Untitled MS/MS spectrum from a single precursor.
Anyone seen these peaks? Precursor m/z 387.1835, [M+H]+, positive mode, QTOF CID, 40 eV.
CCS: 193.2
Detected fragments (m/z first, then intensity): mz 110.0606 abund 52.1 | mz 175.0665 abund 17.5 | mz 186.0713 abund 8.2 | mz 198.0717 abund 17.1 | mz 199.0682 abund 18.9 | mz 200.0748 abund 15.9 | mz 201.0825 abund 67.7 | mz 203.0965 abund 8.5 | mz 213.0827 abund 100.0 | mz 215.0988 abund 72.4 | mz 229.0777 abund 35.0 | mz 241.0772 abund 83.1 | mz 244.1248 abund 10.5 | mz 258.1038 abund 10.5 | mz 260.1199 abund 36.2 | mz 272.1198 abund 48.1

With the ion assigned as [M+H]+, the free molecule has mass 387.1835 - 1.0073 = 386.1762.
Accurate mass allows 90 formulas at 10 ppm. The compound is C20H23FN4O3 (+2.1 ppm, 11 rings plus double bonds).
Peak-by-peak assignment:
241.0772 C14H10FN2O+, loss of C6H14N2O2
215.0988 C13H12FN2+, loss of C7H12N2O3
213.0827 C13H10FN2+, loss of C7H14N2O3
201.0825 C12H10FN2+, loss of C8H14N2O3
110.0606 C6H8NO+, loss of C14H16FN3O2
ID: CN1C(=O)CC(CNC(=O)C2CCOC2)C1c1cnn(-c2ccc(F)cc2)c1  FORMULA: C20H23FN4O3
